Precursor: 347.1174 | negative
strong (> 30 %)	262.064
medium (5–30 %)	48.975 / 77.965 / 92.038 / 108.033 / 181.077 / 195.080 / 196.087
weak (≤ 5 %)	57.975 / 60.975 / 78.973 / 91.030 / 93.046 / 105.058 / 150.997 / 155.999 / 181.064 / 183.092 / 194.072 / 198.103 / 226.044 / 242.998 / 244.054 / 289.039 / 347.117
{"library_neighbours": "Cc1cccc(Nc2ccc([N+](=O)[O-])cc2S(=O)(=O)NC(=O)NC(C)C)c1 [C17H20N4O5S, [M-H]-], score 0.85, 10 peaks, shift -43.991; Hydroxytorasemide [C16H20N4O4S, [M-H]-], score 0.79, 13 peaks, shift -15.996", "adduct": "[M-H]-", "formula": "C16H20N4O3S", "groups": "aniline nitrogen, sulfonamide, urea, benzene ring, pyridine", "smiles": "Cc1cccc(Nc2ccncc2S(=O)(=O)NC(=O)NC(C)C)c1", "name": "Torasemide", "instrument": "Orbitrap ID-X, MSn scans merged into one pseudo-MS2", "collision_energy": "merged NCE 15/20/40/60"}
